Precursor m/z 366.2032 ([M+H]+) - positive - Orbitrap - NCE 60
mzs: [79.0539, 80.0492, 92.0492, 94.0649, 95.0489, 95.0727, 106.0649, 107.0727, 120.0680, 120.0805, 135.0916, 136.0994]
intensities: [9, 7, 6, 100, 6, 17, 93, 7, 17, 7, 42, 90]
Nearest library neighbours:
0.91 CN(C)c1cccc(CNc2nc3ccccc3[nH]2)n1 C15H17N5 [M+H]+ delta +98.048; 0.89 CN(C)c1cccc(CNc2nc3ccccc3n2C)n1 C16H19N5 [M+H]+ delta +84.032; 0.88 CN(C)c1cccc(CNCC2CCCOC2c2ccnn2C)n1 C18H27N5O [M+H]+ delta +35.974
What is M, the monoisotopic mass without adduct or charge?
365.1964
Neutral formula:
C19H23N7O
Precursor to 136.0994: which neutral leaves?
C11H12N5O
Which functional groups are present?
amide, benzene ring, pyridine
Please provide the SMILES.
Cc1nnnn1C(Cc1ccccc1)C(=O)NCc1cccc(N(C)C)n1
